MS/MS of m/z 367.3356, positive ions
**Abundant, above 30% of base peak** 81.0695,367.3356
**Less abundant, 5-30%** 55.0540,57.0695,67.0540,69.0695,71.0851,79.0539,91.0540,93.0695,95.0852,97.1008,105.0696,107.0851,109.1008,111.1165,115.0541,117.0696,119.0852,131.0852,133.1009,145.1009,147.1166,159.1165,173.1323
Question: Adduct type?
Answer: [M+H-2H2O]+
Question: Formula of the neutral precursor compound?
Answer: C27H46O2
Question: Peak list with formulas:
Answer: 159.1165 C12H15+; 145.1009 C11H13+; 81.0695 C6H9+
Question: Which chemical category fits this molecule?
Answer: Lipids and lipid-like molecules > Steroids and steroid derivatives
Question: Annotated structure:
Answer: CC(C)CCCC(C)C1CCC2C3C(O)C=C4CC(O)CCC4(C)C3CCC12C
Question: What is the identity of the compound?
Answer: 7alpha-Hydroxycholesterol
Question: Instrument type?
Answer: Orbitrap ID-X, MSn scans merged into one pseudo-MS2
Question: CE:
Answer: merged NCE 20/30/40/60
